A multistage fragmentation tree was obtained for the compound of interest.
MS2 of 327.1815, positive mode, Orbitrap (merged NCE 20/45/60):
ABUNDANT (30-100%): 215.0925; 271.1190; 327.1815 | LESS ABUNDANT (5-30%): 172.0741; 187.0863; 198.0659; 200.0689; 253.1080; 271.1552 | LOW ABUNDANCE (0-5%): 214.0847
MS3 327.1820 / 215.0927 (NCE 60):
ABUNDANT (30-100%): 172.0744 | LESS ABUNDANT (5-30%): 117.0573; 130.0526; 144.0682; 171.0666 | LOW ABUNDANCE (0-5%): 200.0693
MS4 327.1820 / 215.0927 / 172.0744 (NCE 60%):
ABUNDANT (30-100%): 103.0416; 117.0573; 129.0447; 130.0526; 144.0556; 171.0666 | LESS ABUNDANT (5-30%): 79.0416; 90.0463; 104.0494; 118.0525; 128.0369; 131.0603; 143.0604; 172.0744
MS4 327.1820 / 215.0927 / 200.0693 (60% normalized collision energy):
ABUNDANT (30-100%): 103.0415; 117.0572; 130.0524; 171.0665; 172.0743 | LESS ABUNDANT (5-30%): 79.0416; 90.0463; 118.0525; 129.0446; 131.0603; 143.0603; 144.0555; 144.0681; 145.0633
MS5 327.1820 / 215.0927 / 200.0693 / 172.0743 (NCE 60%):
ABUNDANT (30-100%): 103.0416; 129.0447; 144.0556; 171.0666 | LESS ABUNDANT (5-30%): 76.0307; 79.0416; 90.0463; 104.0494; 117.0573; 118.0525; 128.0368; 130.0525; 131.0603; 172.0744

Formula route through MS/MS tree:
C18H23N4O2+, minus C7H12O gives C11H11N4O+, minus CH3 gives C10H8N4O+, minus CO gives C9H8N4+
- Which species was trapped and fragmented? [M+H]+
- Suggest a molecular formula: C18H22N4O2
- Which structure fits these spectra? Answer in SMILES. CCC(=O)Nc1nn(CC(C)C)c2nc3ccc(OC)cc3cc12
